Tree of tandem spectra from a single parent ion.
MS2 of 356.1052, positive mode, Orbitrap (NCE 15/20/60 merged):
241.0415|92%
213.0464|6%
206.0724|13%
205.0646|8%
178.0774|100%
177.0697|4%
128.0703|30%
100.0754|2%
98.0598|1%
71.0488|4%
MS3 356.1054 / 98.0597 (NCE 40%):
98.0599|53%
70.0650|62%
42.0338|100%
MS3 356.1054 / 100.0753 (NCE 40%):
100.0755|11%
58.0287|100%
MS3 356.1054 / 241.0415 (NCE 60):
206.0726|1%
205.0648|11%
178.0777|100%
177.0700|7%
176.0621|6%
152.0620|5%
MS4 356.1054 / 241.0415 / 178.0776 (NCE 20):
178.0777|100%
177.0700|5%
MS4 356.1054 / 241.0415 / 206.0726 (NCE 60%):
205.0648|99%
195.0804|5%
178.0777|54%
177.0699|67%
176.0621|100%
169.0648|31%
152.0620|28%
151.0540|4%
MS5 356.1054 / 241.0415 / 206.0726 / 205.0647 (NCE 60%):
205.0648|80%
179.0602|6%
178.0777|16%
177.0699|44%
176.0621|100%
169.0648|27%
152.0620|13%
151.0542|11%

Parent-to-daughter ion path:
C20H19ClNO3+, minus C15H11ClO2 gives C5H8NO+
C20H19ClNO3+, minus C15H9ClO2 gives C5H10NO+
C20H19ClNO3+, minus C5H9NO2 gives C15H10ClO+, minus CClO gives C14H10+
C20H19ClNO3+, minus C5H9NO2 gives C15H10ClO+, minus Cl gives C15H10O+, minus H gives C15H9O+
adduct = [M+H]+
formula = C20H18ClNO3
smiles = O=C(NCc1oc2ccc(Cl)cc2c1-c1ccccc1)C1CCOC1
